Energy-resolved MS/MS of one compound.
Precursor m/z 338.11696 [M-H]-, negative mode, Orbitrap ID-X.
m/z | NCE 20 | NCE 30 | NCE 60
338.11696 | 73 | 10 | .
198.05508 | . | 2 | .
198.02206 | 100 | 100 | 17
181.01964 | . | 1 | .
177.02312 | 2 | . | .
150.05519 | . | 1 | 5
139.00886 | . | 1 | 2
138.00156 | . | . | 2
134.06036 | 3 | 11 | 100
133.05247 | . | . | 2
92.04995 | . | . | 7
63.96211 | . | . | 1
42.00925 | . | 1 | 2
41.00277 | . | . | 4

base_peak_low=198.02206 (C8H8NO3S-); base_peak_high=134.06036 (C8H8NO-)
formula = C15H21N3O4S
smiles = CC(=O)Nc1ccc(S(=O)(=O)NNC(=O)C2CCCCC2)cc1
